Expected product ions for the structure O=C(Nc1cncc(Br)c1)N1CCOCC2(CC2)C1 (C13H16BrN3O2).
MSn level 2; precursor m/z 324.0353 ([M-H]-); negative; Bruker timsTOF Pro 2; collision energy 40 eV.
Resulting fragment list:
{78.919[100.0%] <Br->|83.051[7.1%] <C5H7O->|92.051[6.2%] <C6H6N->|96.046[5.5%] <C5H6NO->|96.082[23.0%] <C6H10N->|98.061[3.6%] <C5H8NO->|106.066[11.4%] <C7H8N->|108.083[19.6%] <C7H10N->|126.092[9.8%] <C7H12NO->|170.956[23.7%] <C5H4BrN2->|196.934[26.4%] <C6H2BrN2O->|324.037[5.3%] <C13H15BrN3O2->}
